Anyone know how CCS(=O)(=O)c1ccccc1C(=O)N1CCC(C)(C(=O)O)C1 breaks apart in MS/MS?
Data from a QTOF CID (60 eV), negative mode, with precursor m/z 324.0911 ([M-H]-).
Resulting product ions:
63.963:53[O2S-] 77.039:20[C6H5-] 90.989:3 92.027:3[C6H4O-] 93.001:100[C2H5O2S-] 93.035:5[C6H5O-] 101.039:5 120.044:3[C7H6NO-] 128.074:5 139.993:4[C6H4O2S-] 141.001:70[C6H5O2S-]
Collision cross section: 187.4
